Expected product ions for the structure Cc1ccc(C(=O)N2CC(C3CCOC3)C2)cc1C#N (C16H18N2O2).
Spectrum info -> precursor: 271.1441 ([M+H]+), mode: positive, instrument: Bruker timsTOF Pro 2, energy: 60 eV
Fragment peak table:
63.024   26 <C5H3+> / 77.038   25 <C6H5+> / 89.039   999 <C7H5+> / 90.034   36 <C6H4N+> / 116.050   818 <C8H6N+> / 144.045   162 <C9H6NO+> / 144.056   27 <C10H8O+>
